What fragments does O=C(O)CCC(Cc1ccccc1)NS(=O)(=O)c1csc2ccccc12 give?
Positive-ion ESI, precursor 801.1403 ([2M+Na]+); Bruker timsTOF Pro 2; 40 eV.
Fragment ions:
117.072: 0.025
177.093: 0.032
412.065: 1.000 C19H19NNaO4S2+
CCS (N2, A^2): 266.9
